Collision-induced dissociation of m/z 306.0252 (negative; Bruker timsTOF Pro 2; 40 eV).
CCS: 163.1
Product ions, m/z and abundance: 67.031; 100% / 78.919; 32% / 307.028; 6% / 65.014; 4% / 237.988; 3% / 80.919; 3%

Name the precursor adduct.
[M-H]-
Neutral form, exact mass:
307.0320
Give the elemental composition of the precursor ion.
C13H13BrN3O-
Formula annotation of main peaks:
237.988 C10H9BrNO-, 78.919 Br-, 67.031 C3H3N2-, 65.014 C3HN2-
Molecular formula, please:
C13H14BrN3O
Structure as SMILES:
Cc1ccc(Br)cc1NC(=O)CCn1cccn1
Which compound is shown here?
N-(5-bromo-2-methylphenyl)-3-(1H-pyrazol-1-yl)propanamide
